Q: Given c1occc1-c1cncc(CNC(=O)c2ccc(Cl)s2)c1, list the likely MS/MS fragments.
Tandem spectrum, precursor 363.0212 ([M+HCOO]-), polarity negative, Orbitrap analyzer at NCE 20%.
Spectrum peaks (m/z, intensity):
44.9976 30
116.9565 190
171.0554 32
199.0502 258
317.0146 999
